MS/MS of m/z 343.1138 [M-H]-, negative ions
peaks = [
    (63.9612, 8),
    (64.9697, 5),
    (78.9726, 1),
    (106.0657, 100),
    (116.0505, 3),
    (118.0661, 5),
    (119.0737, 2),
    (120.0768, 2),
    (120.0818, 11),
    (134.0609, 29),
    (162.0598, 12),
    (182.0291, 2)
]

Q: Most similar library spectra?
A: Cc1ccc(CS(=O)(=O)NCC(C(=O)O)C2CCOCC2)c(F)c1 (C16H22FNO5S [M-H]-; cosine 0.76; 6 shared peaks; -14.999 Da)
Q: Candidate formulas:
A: C14H19F2N4O2P (-0.8 ppm), C15H24N2O3S2 (-5.1 ppm), C12H17FN6O5 (-9.8 ppm); 80 CHNOPSFCl formulas within 10 ppm
Q: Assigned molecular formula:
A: C15H24N2O3S2
Q: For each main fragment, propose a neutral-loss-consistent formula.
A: 162.0598 C6H12NO2S-, 120.0818 C8H10N-, 106.0657 C7H8N-, 64.9697 HO2S-, 63.9612 O2S-
Q: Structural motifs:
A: aniline nitrogen, sulfonamide, benzene ring
Q: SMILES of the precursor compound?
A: Cc1c(CS(C)=O)cccc1NS(=O)(=O)N1CCCCCC1
Q: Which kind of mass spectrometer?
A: Bruker timsTOF Pro 2
Q: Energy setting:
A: 60 eV
Q: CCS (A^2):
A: 191.0
